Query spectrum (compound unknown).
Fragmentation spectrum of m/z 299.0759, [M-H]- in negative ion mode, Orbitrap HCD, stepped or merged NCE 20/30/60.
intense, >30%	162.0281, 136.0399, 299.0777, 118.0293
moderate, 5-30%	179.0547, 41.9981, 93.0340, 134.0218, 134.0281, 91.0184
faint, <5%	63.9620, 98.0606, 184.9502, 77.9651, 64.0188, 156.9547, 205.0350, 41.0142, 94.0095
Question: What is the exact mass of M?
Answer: 300.0834
Question: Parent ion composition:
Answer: C12H10F3N4O2-
Question: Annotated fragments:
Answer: 162.0281 C5H3F3N3-, 136.0399 C7H6NO2-, 118.0293 C7H4NO-
Question: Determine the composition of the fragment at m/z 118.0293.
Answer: C7H4NO-
Question: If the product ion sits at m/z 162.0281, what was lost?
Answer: C7H7NO2
Question: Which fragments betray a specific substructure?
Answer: 41.9981 = cyanate
Question: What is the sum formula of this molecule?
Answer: C12H11F3N4O2
Question: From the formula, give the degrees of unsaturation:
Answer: 8
Question: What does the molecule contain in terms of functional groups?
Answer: amide; phenol; benzene ring; trifluoromethyl
Question: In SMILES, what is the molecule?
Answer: c1ccc(C(=O)NC(C)c2nc(C(F)(F)F)n[nH]2)c(O)c1
